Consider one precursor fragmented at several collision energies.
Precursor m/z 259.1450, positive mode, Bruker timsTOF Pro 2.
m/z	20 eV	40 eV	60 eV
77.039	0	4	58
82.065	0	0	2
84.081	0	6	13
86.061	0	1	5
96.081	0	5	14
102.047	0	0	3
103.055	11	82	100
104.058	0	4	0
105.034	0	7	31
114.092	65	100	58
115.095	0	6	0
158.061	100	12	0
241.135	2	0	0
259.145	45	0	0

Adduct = [M+H]+
Fragments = 158.061 C10H8NO+, 114.092 C6H12NO+, 96.081 C6H10N+, 84.081 C5H10N+, 77.039 C6H5+
Formula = C15H18N2O2
Name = 1-[(5-phenyl-1,3-oxazol-2-yl)methyl]piperidin-3-ol
Smiles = c1(-c2cnc(CN3CCCC(O)C3)o2)ccccc1
